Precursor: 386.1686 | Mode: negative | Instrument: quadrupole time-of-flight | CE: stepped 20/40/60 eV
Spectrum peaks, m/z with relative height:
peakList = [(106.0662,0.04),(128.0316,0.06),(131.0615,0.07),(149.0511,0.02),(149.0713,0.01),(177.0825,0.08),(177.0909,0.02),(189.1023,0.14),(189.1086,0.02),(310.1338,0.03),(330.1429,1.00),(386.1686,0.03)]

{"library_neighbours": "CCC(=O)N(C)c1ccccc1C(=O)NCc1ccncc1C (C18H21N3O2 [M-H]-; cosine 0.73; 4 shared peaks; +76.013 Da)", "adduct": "[M-H]-", "formula": "C21H23F2N3O2", "rdbe": "11", "groups": "amide; aniline nitrogen; benzene ring; pyrrolidine; aryl fluoride", "smiles": "CCC(=O)N(C)c1ccccc1C(=O)NC1CCN(c2c(F)cccc2F)C1"}
